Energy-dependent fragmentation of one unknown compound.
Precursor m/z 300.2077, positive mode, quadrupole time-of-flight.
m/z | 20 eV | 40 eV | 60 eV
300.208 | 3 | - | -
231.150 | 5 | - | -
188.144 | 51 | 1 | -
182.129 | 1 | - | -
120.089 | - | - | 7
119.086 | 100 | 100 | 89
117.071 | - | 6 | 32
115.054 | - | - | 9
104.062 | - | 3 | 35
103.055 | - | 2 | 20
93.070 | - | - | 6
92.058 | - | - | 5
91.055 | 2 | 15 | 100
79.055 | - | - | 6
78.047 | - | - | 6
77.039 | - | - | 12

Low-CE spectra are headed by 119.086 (C9H11+); high-CE spectra are headed by 91.055 (C7H7+).
How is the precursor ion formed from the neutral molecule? [M+H]+. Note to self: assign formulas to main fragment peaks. 188.144 C13H18N+, 119.086 C9H11+, 117.071 C9H9+, 104.062 C8H8+, 103.055 C8H7+, 91.055 C7H7+, 77.039 C6H5+. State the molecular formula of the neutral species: C18H25N3O. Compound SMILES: CCc1ccc(CN(Cc2nnc(C(C)C)o2)C2CC2)cc1.
